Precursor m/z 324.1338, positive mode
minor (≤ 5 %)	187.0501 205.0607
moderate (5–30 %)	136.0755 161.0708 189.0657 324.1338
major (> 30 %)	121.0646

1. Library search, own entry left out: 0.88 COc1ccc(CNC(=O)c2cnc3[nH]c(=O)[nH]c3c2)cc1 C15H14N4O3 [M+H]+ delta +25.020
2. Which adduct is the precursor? [M+H]+
3. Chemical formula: C18H17N3O3
4. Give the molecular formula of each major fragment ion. 189.0657 C10H9N2O2+, 187.0501 C10H7N2O2+, 161.0708 C9H9N2O+, 136.0755 C8H10NO+, 121.0646 C8H9O+
5. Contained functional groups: amide; methoxy; benzene ring; pyridine; pyrimidine
6. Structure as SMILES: COc1ccc(CNC(=O)c2cnc3ccc(C)cn3c2=O)cc1
7. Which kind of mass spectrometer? Orbitrap ID-X
8. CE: 30% (normalized)
